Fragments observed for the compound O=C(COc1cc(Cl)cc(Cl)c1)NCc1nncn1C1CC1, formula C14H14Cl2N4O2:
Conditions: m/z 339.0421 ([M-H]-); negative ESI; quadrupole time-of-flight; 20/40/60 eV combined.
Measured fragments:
Low (below 5%): 89.003; 200.004; 339.042
Mid (5-30%): 81.046; 124.980; 159.972; 178.063; 241.005
High (above 30% of base peak): 160.957; 281.037
Ion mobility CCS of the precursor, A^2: 174.9
